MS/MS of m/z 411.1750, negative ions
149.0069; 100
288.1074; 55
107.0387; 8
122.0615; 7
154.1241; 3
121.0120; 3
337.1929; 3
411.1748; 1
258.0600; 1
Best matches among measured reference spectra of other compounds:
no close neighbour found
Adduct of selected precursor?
[M-H]-
So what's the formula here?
C23H28N2O3S
DBE:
11
Translate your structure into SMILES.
COc1cccc(NC(=O)c2ccccc2SCC(=O)NCC2CCCCC2)c1
Instrument:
Bruker timsTOF Pro 2
Collision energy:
stepped 20/40/60 eV
Collision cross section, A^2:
200.3
